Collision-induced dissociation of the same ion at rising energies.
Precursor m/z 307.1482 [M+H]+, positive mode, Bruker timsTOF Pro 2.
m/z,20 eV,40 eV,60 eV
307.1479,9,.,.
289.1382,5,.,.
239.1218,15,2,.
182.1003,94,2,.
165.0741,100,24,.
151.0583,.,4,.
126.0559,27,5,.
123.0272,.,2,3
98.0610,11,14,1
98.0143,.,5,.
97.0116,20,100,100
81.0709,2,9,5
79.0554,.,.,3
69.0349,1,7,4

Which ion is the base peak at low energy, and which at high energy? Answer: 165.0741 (C10H13S+) and 97.0116 (C5H5S+), respectively.
{"fragments": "239.1218 C12H19N2OS+, 182.1003 C10H16NS+, 165.0741 C10H13S+, 126.0559 C6H8NO2+, 98.0610 C5H8NO+, 97.0116 C5H5S+", "formula": "C16H22N2O2S", "smiles": "C1CCC(CNC(=O)CNC(=O)C2CC2)(c2cccs2)C1"}
